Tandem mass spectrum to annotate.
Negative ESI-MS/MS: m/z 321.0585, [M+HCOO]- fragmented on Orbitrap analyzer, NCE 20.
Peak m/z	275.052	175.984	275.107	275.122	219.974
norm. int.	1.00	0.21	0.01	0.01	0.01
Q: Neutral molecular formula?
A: C10H16N2O3S2
Q: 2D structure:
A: CCC(C)NC(=O)c1cc(S(N)(=O)=O)c(C)s1
